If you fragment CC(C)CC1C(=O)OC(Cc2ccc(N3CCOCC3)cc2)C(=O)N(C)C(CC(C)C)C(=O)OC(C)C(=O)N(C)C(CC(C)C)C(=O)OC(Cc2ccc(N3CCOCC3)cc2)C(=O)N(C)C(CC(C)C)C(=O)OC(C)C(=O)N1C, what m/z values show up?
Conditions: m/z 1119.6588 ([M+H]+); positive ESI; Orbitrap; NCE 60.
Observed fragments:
strong (>30%): 176.107 [C11H14NO+] 100.112
medium (5-30%): 216.102 140.070 188.107 258.137 112.075 132.081 [C9H10N+] 91.054 [C7H7+] 172.076
weak (<5%): 88.039 182.118 105.070 172.133 154.122 144.080 [C10H10N+]
